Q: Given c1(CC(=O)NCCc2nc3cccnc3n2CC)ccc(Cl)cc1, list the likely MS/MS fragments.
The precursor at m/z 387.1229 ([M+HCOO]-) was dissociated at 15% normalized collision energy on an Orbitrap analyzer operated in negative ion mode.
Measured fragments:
S [> 30 %] at m/z 44.9977.
M [5–30 %] at m/z 41.9980 / 341.1165.
W [≤ 5 %] at m/z 168.0216.
